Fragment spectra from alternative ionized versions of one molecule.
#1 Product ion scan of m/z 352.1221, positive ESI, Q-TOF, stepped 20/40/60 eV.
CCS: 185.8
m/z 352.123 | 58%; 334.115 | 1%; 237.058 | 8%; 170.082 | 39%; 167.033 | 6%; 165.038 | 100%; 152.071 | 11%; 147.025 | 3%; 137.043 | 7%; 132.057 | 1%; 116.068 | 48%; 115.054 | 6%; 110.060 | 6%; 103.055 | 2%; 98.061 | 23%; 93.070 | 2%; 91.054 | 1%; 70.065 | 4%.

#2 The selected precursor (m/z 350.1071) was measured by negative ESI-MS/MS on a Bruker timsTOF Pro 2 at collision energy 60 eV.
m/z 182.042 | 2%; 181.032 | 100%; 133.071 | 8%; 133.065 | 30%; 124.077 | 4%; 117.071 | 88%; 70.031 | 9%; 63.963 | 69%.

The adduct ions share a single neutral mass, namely 351.1148 from 352.1221 as [M+H]+, 351.1144 from 350.1071 as [M-H]-.
Q: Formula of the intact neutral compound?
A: C17H21NO5S
Q: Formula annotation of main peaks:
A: from the [M-H]- precursor, 181.032 C9H9O2S-, 124.077 C7H10NO-, 117.071 C9H9-, 70.031 C3H4NO-, 63.963 O2S-
Q: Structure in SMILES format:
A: O=C(O)C1CCN(C(=O)CCS(=O)(=O)c2ccc3c(c2)CCC3)C1
Q: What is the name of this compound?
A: 1-[3-(2,3-dihydro-1H-indene-5-sulfonyl)propanoyl]pyrrolidine-3-carboxylic acid
